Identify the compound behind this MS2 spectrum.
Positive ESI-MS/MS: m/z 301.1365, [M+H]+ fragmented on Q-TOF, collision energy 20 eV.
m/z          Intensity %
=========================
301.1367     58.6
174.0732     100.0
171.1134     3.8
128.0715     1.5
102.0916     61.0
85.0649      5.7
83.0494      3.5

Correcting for [M+H]+, the parent compound comes out at 301.1365 - 1.0073 = 300.1292 Da.
37 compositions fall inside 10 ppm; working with C14H18F2N2O3 (+2.2 ppm; RDBE 6).
Can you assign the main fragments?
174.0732 C8H10F2NO+, loss of C6H9NO2
171.1134 C8H15N2O2+, loss of C6H4F2O
102.0916 C5H12NO+, loss of C9H7F2NO2
85.0649 C5H9O+, loss of C9H10F2N2O2
83.0494 C5H7O+, loss of C9H12F2N2O2
Spectrum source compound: O=C(NCCOc1ccc(F)c(F)c1)NCC1CCOC1, C14H18F2N2O3.
Stereochemistry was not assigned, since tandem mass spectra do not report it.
